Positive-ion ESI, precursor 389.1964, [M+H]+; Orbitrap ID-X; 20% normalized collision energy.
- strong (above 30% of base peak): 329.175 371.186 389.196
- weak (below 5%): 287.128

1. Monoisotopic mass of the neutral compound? 388.1886
2. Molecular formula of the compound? C22H28O6
3. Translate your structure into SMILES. CCCC(CC(=O)O)c1c(O)c2c(c3c1OC(C)(C)C=C3)OC(C)C(C)C2=O
4. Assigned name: Calolongic acid
